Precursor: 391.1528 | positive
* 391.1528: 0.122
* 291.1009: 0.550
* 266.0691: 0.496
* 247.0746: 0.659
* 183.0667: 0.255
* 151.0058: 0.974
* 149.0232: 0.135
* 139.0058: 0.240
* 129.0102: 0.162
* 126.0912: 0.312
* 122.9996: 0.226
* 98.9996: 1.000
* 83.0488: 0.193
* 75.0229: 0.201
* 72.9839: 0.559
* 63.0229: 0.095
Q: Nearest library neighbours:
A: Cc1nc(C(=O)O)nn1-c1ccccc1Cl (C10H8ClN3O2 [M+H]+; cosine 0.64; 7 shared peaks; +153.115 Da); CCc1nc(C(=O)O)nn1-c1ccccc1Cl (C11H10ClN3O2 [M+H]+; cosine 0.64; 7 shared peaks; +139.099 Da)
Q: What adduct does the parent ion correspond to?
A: [M+H]+
Q: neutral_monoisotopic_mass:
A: 390.1459
Q: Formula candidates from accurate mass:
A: C19H23ClN4O3 (-0.9 ppm), C16H23F5O5 (-2.7 ppm), C13H26F3N4O2PS (-2.8 ppm), C28H22S (+3.3 ppm), C17H27F5S2 (-4.9 ppm); 68 CHNOPSFCl formulas within 5 ppm
Q: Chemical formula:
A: C19H23ClN4O3
Q: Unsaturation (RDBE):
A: 10
Q: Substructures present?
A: amide, benzene ring, morpholine, aryl chloride
Q: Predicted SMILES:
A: CCCc1nc(C(=O)N2CCOCC23CCOC3)nn1-c1ccccc1Cl
Q: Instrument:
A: Orbitrap ID-X, MSn scans merged into one pseudo-MS2
Q: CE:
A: stepped or merged NCE 20/40/45/60
